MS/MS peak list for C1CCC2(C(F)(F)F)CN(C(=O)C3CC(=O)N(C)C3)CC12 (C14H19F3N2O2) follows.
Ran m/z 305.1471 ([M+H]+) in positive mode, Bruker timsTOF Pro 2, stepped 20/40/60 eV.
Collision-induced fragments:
m/z=305.148 | int=100 | ann=C14H20F3N2O2+; m/z=262.106 | int=69 | ann=C12H15F3NO2+; m/z=180.100 | int=16 | ann=C8H13F3N+; m/z=234.111 | int=15 | ann=C11H15F3NO+; m/z=98.060 | int=8 | ann=C5H8NO+; m/z=163.073 | int=5 | ann=C8H10F3+; m/z=178.084 | int=3 | ann=C8H11F3N+; m/z=206.080 | int=2 | ann=C9H11F3NO+
Ion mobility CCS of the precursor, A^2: 167.0
